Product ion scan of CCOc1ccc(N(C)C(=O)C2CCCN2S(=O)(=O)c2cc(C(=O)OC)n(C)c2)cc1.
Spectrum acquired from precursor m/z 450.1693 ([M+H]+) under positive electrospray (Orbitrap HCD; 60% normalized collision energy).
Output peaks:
m/z=138.055 | rel_int=0.09 | label=C7H8NO2+ / m/z=154.050 | rel_int=1.00 / m/z=202.017 | rel_int=0.85 | label=C7H8NO4S+
